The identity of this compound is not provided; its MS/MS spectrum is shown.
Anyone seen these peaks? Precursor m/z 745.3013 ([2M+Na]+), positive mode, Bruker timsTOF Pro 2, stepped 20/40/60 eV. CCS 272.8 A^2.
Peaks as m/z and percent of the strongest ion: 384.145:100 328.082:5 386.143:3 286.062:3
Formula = C19H24ClN3O2
Smiles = CC(C)(C)c1noc(CCC(=O)N2CCCCc3c(Cl)cccc32)n1
